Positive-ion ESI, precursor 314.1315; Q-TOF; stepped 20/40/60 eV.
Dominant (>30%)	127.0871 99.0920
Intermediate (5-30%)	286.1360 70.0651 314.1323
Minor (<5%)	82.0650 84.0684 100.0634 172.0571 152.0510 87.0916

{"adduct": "[M+H]+", "neutral_losses": "CO (carbon monoxide) to 286.1360", "formula": "C14H17F2N3O3", "groups": "amide; lactam; tertiary amine; benzene ring; piperazine", "smiles": "CC(C(=O)Nc1ccc(OC(F)F)cc1)N1CCNC(=O)C1"}
